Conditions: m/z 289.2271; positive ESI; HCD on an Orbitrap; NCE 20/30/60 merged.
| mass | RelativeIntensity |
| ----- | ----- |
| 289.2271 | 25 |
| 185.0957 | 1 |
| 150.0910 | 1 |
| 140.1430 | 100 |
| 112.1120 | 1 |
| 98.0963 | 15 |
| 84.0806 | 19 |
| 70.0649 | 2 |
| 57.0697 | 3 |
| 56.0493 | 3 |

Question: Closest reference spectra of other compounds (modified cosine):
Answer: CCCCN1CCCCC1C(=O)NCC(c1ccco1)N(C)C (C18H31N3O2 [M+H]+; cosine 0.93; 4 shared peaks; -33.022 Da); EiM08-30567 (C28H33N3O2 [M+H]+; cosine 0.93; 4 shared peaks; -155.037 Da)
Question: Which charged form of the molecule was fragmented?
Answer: [M+H]+
Question: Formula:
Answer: C18H28N2O
Question: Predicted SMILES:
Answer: CCCCN1CCCCC1C(=O)Nc1c(C)cccc1C
Question: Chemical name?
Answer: Levobupivacaine
